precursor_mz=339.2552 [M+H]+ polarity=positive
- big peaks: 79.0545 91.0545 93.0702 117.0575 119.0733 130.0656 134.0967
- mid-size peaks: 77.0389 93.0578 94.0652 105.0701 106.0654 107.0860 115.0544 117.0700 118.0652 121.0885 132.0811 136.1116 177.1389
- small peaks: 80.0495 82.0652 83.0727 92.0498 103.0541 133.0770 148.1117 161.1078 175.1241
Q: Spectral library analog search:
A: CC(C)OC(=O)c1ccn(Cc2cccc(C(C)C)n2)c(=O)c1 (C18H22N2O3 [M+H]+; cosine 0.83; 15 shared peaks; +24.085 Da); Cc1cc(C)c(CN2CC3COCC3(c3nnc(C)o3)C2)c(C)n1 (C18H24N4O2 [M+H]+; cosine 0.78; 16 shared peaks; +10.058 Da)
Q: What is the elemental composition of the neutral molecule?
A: C21H30N4
Q: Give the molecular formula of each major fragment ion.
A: 134.0967 C9H12N+, 132.0811 C9H10N+, 130.0656 C9H8N+, 119.0733 C8H9N+, 117.0575 C8H7N+, 91.0545 C7H7+, 79.0545 C6H7+, 77.0389 C6H5+
Q: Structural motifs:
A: tertiary amine; pyridine; pyrrolidine
Q: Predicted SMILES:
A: CC(C)c1cccc(CN(C)CC2CCN(C)C2c2cccnc2)n1
Q: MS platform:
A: Bruker timsTOF Pro 2
Q: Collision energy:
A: 60 eV
Q: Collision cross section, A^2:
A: 182.2
